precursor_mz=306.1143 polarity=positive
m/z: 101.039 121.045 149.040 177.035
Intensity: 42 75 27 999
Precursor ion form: [M+H]+
Which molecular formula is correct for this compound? C16H16FNO4
Deduced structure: Cc1c(C(=O)N2CCOC3COCC32)oc2ccc(F)cc12
Instrument: Bruker timsTOF Pro 2
CE: 40 eV
Collision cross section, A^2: 165.7
